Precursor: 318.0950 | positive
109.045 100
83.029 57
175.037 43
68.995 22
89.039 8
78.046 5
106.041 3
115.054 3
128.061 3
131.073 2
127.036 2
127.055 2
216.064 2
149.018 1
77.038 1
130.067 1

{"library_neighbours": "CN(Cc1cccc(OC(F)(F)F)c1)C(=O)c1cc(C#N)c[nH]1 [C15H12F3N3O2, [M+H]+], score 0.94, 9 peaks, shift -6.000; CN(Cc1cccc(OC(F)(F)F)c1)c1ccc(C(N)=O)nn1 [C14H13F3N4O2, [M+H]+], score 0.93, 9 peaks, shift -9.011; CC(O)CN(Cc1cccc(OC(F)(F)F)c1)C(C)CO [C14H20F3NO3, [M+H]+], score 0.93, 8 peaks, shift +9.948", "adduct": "[M+H]+", "neutral_mass": "317.0875", "formula": "C14H14F3NO4", "smiles": "CN(Cc1cccc(OC(F)(F)F)c1)C(=O)C1CC1C(=O)O", "instrument": "Bruker timsTOF Pro 2", "collision_energy": "60 eV", "ccs": "168.3"}
